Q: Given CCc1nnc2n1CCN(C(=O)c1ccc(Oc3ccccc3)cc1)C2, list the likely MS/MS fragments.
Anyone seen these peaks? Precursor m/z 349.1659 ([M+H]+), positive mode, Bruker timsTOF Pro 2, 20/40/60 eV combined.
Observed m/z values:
|Ion m/z|Intensity|
|:-:|:-:|
|197.060|1.00|
|349.167|0.86|
|141.070|0.49|
|115.055|0.24|
|169.065|0.04|
Ion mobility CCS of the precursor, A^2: 193.7
